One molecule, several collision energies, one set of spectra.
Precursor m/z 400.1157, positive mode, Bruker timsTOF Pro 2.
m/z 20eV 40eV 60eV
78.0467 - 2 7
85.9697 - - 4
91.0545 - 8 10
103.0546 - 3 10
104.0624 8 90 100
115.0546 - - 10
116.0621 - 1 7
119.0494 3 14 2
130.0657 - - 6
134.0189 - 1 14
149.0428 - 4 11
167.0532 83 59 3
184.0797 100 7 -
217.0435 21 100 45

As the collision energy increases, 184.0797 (C9H14NOS+) gives way to 104.0624 (C8H8+) as the dominant ion.
Precursor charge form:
[M+H]+
Molecular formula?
C20H21N3O2S2
2D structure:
Cc1ccccc1-c1cnc(NC(=O)NC(CS(C)=O)c2ccccc2)s1
